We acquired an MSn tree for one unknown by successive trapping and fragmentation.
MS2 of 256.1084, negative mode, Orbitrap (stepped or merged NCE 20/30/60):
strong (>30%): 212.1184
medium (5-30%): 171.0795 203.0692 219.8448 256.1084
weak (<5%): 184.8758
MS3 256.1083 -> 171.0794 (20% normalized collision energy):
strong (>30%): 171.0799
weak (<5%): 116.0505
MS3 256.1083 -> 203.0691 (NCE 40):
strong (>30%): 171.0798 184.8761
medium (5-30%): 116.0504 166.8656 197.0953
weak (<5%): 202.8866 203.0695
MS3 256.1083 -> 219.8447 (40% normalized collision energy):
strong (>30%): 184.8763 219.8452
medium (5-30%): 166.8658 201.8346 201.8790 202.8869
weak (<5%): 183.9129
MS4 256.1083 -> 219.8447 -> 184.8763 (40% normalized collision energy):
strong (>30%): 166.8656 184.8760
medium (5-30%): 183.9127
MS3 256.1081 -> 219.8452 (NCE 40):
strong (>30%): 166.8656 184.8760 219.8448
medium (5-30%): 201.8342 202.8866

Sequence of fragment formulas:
C14H14N3O2- -(C4H5O2)-> C10H9N3-
1. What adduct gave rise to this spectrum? [M-H]-
2. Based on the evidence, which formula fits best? C14H15N3O2
3. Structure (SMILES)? Cc1cccc(-c2nnc3n2CC(C(=O)O)CC3)c1
